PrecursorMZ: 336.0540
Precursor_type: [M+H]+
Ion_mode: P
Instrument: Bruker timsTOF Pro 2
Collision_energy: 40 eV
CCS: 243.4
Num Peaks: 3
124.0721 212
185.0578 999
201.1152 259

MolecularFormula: C15H13NO6S
Proposed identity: 3-[(1,3-dioxaindane-5-sulfonamido)methyl]benzoic acid
Tentative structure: O=C(O)c1cccc(CNS(=O)(=O)c2ccc3c(c2)OCO3)c1
